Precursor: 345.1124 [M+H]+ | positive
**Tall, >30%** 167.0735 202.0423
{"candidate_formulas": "C17H17ClN4O2 (+3.3 ppm), C23H17FS (+4.7 ppm), C10H13F5N6O2 (+9.0 ppm); 91 CHNOPSFCl formulas within 10 ppm", "formula": "C17H17ClN4O2", "smiles": "O=C(CNC(c1cccc(Cl)c1)c1ccccn1)N1CCNC1=O", "name": "1-(2-{[(3-chlorophenyl)(pyridin-2-yl)methyl]amino}acetyl)imidazolidin-2-one", "instrument": "Bruker timsTOF Pro 2", "collision_energy": "40 eV", "ccs": "180.2"}
